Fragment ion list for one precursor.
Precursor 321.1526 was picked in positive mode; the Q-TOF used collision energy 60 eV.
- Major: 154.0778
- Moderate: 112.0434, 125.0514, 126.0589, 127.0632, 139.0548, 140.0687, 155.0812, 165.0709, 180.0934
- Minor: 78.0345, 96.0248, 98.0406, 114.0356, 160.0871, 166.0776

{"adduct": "[M+H]+", "formula": "C16H18F2N4O", "smiles": "CCc1ncnc(N2CCC(Oc3ncccc3F)CC2)c1F"}
